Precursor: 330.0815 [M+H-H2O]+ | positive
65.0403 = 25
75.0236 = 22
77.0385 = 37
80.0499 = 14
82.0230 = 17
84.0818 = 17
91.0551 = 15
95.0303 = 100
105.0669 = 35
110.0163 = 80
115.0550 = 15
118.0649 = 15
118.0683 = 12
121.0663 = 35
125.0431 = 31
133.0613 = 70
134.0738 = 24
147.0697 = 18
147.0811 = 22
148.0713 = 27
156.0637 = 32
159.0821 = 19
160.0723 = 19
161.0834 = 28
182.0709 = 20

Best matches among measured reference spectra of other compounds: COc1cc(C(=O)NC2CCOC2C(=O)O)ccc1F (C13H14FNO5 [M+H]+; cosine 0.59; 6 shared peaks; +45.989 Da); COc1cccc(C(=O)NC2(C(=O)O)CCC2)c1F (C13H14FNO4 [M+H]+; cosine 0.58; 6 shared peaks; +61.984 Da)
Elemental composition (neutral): C14H18FNO6S
For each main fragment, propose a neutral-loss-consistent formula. 110.0163 C6H3FO+, 95.0303 C6H4F+, 77.0385 C6H5+
Rings/DBs: 6
Please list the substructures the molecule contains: carboxylic acid, methoxy, sulfonamide, benzene ring, aryl fluoride
Elucidated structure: COc1ccc(S(=O)(=O)NCC2(C(=O)O)CCOCC2)cc1F
Identify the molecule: 4-[(3-fluoro-4-methoxybenzenesulfonamido)methyl]oxane-4-carboxylic acid
Instrument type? Bruker timsTOF Pro 2
Collision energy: 60 eV
Collision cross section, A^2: 178.0
